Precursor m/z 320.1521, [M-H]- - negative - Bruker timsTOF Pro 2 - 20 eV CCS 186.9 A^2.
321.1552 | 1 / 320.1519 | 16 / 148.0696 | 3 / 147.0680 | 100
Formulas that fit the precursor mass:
C18H19N5O (+1.3 ppm), C10H20F5N5O (+1.8 ppm), C18H27NS2 (+2.8 ppm), C12H21F2N5O3 (-5.8 ppm), C9H22F3N5O4 (-9.4 ppm); 27 CHNOPSFCl formulas within 10 ppm
Molecular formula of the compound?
C18H19N5O
Identify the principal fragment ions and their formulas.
147.0680 C7H7N4-
What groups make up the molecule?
urea; benzene ring; pyrazole; pyrimidine
Annotation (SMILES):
Cc1cc2nccc(NC(=O)NCc3ccc4c(c3)CCC4)n2n1
Name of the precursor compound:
1-[(2,3-dihydro-1H-inden-5-yl)methyl]-3-{2-methylpyrazolo[1,5-a]pyrimidin-7-yl}urea
